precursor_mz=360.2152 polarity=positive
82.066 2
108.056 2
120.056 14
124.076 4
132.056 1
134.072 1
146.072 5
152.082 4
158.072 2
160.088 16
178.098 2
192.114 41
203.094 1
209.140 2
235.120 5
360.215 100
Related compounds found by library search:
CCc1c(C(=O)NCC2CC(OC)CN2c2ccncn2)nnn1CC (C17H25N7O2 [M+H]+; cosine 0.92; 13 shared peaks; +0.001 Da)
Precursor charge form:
[M+H]+
Neutral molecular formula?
C17H25N7O2
Molecular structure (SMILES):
COC1CC(CNC(=O)c2nnn(C(C)C)c2C)N(c2ccncn2)C1
Instrument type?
Bruker timsTOF Pro 2
Energy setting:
stepped 20/40/60 eV
Collision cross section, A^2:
189.8
